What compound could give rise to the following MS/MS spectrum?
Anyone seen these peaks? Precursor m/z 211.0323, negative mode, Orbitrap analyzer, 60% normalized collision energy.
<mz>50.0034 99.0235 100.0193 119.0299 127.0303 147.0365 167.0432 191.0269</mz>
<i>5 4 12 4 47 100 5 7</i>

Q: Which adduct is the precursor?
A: [M-H]-
Q: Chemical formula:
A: C9H6F2N2O2
Q: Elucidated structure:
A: O=C(O)c1ccc2nc(C(F)F)[nH]c2c1
